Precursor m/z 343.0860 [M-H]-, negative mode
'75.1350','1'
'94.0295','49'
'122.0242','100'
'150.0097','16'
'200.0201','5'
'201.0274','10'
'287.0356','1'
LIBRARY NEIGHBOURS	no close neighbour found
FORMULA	C18H17ClN2O3
FRAGMENTS	150.0097 C8H5ClN-
NAME	6-chloro-N-(4-ethoxy-3-methoxyphenyl)-1H-indole-2-carboxamide
SMILES	CCOc1ccc(NC(=O)c2cc3ccc(Cl)cc3[nH]2)cc1OC
INSTRUMENT	Bruker timsTOF Pro 2
COLLISION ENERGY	60 eV
CCS	194.9
